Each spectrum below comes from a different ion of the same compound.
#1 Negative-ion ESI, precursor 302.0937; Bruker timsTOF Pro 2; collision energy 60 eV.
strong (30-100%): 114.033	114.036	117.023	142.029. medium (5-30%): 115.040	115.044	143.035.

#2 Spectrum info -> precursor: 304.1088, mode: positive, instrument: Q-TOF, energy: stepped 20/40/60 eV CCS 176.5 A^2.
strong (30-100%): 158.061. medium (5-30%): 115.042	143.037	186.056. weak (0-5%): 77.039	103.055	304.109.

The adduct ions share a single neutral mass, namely 303.1010 from 302.0937 as [M-H]-, 303.1015 from 304.1088 as [M+H]+.
{"formula": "C18H13N3O2", "fragments": "from the [M+H]+ precursor, 186.056 C11H8NO2+; 158.061 C10H8NO+; 143.037 C9H5NO+; 115.042 C8H5N+", "smiles": "COc1ccc2nc(C(=O)Nc3ccc(C#N)cc3)ccc2c1"}
